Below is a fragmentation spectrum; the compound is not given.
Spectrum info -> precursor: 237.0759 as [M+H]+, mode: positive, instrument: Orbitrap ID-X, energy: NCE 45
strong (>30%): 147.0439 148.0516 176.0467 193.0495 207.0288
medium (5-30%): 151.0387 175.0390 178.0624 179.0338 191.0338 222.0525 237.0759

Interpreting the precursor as [M+H]+ gives M = 237.0759 - 1.0073, i.e. 236.0686 Da.
Formula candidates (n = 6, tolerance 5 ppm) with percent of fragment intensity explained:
C8H8F4N4 +0.5 ppm, 24%
C12H12O5 +0.6 ppm, 100%
C10H14F2O2S +1.6 ppm, 81%
C7H13ClN4O3 +4.3 ppm, 53%
The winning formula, C12H12O5, shows a +0.6 ppm deviation and RDBE 7.
Fragment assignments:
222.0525 C11H10O5+, loss of a methyl radical (CH3)
207.0288 C10H7O5+, loss of C2H6
193.0495 C10H9O4+, loss of C2H4O
179.0338 C9H7O4+, loss of C3H6O
178.0624 C10H10O3+, loss of C2H3O2
176.0467 C10H8O3+, loss of C2H5O2
175.0390 C10H7O3+, loss of C2H6O2
148.0516 C9H8O2+, loss of C3H5O3
147.0439 C9H7O2+, loss of C3H6O3
The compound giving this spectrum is Dimethylfraxetin, C12H12O5, SMILES COc1cc2ccc(=O)oc2c(OC)c1OC.
NP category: Shikimates and Phenylpropanoids; Coumarins; Simple coumarins
